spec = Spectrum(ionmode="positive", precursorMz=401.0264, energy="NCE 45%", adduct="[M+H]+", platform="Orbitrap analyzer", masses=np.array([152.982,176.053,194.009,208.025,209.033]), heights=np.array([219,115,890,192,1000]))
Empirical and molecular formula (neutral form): C16H14F2N2O2S3. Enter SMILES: CCc1nc(-c2cc(S(=O)(=O)Nc3ccc(F)cc3F)c(C)s2)cs1.
